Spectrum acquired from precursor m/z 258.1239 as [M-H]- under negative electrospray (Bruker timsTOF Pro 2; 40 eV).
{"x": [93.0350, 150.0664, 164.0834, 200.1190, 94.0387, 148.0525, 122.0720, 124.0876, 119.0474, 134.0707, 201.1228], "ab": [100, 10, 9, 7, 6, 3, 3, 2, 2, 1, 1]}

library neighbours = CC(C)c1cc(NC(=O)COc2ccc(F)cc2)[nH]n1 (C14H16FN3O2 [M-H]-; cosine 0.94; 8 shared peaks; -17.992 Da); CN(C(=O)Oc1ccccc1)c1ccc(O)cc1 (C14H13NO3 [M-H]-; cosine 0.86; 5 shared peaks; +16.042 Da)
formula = C14H17N3O2
smiles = CC(C)c1c[nH]nc1NC(=O)COc1ccccc1
